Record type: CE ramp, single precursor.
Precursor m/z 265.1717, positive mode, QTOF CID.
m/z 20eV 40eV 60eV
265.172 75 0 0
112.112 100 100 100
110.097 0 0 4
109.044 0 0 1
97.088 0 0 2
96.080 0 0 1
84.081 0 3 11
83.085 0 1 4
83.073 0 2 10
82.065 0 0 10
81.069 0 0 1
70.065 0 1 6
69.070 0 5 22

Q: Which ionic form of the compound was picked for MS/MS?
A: [M+H]+
Q: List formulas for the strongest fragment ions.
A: 112.112 C7H14N+; 84.081 C5H10N+; 69.070 C5H9+
Q: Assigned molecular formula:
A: C15H21FN2O
Q: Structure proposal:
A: Cc1ccc(F)cc1NC(=O)CN1CCCC(C)C1
Q: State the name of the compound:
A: N-(5-fluoro-2-methylphenyl)-2-(3-methylpiperidin-1-yl)acetamide
